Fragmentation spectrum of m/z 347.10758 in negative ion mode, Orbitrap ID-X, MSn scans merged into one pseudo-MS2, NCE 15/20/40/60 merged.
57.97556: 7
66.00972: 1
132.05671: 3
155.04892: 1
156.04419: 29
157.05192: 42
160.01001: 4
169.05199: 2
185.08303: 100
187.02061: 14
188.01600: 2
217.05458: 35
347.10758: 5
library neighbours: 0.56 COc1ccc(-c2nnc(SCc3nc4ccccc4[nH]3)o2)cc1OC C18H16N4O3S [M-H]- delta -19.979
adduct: [M-H]-
candidate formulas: C17H17F5O2 (0.0 ppm), C15H14F2N6O2 (+0.7 ppm), C18H16N6S (-2.5 ppm), C15H25O5PS (-3.4 ppm), C11H21N6O3PS (+4.3 ppm); 47 CHNOPSFCl formulas within 5 ppm
formula: C18H16N6S
smiles: CCn1c2ccccc2n2c(SCc3nc4ccccc4[nH]3)nnc12
